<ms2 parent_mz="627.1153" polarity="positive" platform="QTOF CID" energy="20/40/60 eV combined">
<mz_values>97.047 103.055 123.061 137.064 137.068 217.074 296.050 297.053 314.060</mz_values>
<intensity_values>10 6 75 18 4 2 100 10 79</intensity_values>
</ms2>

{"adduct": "[2M+H]+", "formula": "C12H12FN3O4S", "precursor_ion": "C24H25F2N6O8S2+", "smiles": "c1(F)ccccc1CCNS(=O)(=O)c1[nH]ncc1C(=O)O", "name": "5-{[2-(2-fluorophenyl)ethyl]sulfamoyl}-1H-pyrazole-4-carboxylic acid"}
